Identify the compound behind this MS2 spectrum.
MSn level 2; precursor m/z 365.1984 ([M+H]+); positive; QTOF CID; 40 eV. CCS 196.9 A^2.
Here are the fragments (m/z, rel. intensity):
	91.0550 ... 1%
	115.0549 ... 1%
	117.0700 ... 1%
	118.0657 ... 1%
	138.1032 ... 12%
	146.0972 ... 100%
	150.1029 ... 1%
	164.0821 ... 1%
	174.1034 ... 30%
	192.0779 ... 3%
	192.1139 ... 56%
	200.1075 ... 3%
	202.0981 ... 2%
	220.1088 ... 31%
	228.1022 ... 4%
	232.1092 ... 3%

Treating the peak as [M+H]+ leaves a neutral of 365.1984 - 1.0073 = 364.1911 Da.
Of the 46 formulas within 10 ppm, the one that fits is C21H24N4O2 (+3.3 ppm, RDBE 12).
Assigned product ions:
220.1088 C11H14N3O2+, loss of C10H11N
192.1139 C10H14N3O+, loss of C11H11NO
174.1034 C10H12N3+, loss of C11H13NO2
146.0972 C10H12N+, loss of C11H13N3O2
138.1032 C7H12N3+, loss of C14H13NO2
Cleavage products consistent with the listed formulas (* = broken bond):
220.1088 *C(=O)CC(*)C(=O)Nc1[nH]nc(C2CC2)c1C
146.0972 *CN(*)c1ccc2c(c1)CCC2
138.1032 *Nc1[nH]nc(C2CC2)c1C
Annotation: c1(C)c(C2CC2)n[nH]c1NC(=O)C1CC(=O)N(c2ccc3c(c2)CCC3)C1, C21H24N4O2
